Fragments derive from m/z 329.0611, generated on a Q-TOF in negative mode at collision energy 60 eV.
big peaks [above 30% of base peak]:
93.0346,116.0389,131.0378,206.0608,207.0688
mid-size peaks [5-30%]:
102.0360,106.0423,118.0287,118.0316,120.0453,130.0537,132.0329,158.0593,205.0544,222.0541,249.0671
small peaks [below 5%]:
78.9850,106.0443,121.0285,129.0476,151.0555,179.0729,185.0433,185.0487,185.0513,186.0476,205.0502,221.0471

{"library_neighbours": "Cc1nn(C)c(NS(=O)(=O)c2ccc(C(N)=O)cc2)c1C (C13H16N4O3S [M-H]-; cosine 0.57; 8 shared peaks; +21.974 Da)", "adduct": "[M-H]-", "neutral_mass": "330.0674", "formula": "C16H14N2O4S", "precursor_ion": "C16H13N2O4S-", "smiles": "CS(=O)(=O)c1ccc(-c2noc(Cc3cccc(O)c3)n2)cc1"}
